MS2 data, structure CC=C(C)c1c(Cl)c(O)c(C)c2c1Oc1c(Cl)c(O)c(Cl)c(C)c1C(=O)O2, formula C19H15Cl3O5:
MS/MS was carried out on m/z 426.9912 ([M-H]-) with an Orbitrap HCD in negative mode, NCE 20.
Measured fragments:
MZ	426.990	347.023	391.013	375.989	363.018
RA	1.00	0.33	0.19	0.08	0.05
assignment	C19H14Cl3O5-	C18H13Cl2O3-	C19H13Cl2O5-	C18H10Cl2O5-	C18H13Cl2O4-
